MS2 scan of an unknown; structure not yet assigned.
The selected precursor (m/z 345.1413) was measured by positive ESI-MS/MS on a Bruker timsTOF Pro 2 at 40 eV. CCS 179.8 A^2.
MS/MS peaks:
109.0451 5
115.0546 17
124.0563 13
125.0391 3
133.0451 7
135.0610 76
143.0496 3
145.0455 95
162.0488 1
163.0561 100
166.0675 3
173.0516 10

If [M+H]+ is correct, the neutral compound is 345.1413 - 1.0073 = 344.1340 Da.
formula_candidates=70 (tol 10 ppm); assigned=C19H18F2N2O2; error=+1.1 ppm; rdbe=11
Can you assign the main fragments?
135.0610 C9H8F+, loss of C10H11FN2O2
133.0451 C9H6F+, loss of C10H13FN2O2
115.0546 C9H7+, loss of C10H12F2N2O2
109.0451 C7H6F+, loss of C12H13FN2O2; fluorobenzyl
Pieces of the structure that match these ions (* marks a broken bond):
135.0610 *C1CC1c1ccc(F)cc1
133.0451 *C1CC1c1ccc(F)cc1
115.0546 *c1ccc(C2CC2*)cc1
109.0451 *C(*)c1ccc(F)cc1
Note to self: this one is NC(=O)CCN(C(=O)C1CC1c1ccc(F)cc1)c1ccc(F)cc1, C19H18F2N2O2.
